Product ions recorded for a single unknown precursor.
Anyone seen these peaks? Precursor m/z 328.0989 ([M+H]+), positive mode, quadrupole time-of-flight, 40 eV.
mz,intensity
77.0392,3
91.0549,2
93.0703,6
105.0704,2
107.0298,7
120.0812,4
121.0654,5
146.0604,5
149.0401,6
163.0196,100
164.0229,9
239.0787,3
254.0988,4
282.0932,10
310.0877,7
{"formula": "C18H14FNO4", "smiles": "Cc1cc(C)c(C(=O)O)cc1NC(=O)c1cc2cccc(F)c2o1"}
